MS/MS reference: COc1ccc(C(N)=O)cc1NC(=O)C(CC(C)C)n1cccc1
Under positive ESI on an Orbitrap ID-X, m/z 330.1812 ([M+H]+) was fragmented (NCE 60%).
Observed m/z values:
80.0491 100
94.0648 52
136.1118 8
124.0754 3
69.0695 3
43.0541 3
108.0805 3
41.0384 3
